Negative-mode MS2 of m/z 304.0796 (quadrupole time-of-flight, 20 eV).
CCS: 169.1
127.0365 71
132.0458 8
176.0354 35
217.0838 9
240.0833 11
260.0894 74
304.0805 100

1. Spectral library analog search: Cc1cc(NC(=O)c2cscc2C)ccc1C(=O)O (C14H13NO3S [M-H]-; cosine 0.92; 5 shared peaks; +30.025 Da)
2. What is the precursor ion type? [M-H]-
3. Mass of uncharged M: 305.0863
4. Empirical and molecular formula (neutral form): C16H13F2NO3
5. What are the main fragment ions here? 260.0894 C15H12F2NO-, 240.0833 C15H11FNO-, 176.0354 C9H6NO3-, 132.0458 C8H6NO-, 127.0365 C7H5F2-
6. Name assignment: 3-{[2-(3,4-difluorophenyl)acetamido]methyl}benzoic acid
7. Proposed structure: O=C(Cc1ccc(F)c(F)c1)NCc1cccc(C(=O)O)c1
